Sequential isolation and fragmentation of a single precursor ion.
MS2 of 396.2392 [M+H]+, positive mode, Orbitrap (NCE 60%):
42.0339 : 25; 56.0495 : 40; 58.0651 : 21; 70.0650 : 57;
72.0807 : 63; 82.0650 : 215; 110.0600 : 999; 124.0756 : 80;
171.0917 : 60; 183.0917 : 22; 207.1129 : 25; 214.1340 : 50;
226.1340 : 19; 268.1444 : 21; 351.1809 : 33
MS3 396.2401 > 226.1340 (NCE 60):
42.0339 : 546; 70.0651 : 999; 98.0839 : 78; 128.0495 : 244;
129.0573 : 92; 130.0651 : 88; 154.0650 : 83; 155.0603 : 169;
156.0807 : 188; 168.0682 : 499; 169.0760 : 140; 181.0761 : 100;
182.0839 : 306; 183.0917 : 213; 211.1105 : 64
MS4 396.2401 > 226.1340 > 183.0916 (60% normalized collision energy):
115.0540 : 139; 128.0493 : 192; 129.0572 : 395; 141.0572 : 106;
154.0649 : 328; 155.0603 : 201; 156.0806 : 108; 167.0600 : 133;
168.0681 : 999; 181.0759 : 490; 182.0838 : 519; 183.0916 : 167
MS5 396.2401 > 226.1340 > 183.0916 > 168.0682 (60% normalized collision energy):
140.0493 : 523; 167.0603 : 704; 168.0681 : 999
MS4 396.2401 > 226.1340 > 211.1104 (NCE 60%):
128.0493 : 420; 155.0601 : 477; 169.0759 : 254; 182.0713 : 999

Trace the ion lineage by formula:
C22H30N5O2+ -(C8H14N2O2)-> C14H16N3+ -(C2H5N)-> C12H11N2+ -(CH3)-> C11H8N2+
C22H30N5O2+ -(C8H14N2O2)-> C14H16N3+ -(CH3)-> C13H13N3+
1. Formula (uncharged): C22H29N5O2
2. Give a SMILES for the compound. CN(C)CCN1CC(C(=O)N2CCN(c3ccnc4ccccc34)CC2)CC1=O
